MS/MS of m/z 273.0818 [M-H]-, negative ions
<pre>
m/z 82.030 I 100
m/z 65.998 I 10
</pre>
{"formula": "C13H14N4OS", "rdbe": "9", "smiles": "c1csc2nc(CC)nc(NCc3nocc3C)c12", "instrument": "Bruker timsTOF Pro 2", "collision_energy": "60 eV", "ccs": "163.3"}
